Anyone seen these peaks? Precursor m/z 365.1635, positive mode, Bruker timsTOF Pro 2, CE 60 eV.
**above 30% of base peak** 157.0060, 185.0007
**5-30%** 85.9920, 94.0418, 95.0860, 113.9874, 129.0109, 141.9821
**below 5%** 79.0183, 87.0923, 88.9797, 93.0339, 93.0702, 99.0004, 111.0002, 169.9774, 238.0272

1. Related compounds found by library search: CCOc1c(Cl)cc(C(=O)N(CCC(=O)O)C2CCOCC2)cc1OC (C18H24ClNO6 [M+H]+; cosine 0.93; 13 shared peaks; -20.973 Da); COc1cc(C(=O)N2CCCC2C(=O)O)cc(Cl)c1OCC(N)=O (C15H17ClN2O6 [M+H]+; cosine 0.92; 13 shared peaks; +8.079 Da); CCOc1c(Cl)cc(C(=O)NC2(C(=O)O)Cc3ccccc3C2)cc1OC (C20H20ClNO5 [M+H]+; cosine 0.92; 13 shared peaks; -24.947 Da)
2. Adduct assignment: [M+H]+
3. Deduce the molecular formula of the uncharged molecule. C19H25ClN2O3
4. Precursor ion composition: C19H26ClN2O3+
5. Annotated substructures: amide; phenol; methoxy; tertiary amine; benzene ring; piperazine; aryl chloride
6. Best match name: 4-(4-{bicyclo[2.2.1]heptan-2-yl}piperazine-1-carbonyl)-2-chloro-6-methoxyphenol
7. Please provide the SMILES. COc1cc(C(=O)N2CCN(C3CC4CCC3C4)CC2)cc(Cl)c1O
